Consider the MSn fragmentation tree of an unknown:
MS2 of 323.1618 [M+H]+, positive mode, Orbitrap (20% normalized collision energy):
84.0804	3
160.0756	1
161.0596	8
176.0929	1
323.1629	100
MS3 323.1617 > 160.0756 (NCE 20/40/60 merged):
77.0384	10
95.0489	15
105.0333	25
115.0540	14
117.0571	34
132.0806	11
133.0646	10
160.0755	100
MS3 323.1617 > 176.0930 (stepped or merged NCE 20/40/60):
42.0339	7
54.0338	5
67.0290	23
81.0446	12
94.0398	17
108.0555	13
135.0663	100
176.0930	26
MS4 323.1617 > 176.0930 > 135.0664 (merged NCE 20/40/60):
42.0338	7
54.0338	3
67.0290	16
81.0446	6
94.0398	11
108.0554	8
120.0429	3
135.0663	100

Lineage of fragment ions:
C17H19N6O+ -(C7H9N5)-> C10H10NO+
C17H19N6O+ -(C9H9NO)-> C8H10N5+ -(C2H3N)-> C6H7N4+
Question: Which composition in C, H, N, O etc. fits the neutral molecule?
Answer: C17H18N6O
Question: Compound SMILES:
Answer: Cc1nnc2c(N3CC4CC(C3)c3cccc(=O)n3C4)nccn12
Question: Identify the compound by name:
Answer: 11-{3-methyl-[1,2,4]triazolo[4,3-a]pyrazin-8-yl}-7,11-diazatricyclo[7.3.1.0^{2,7}]trideca-2,4-dien-6-one
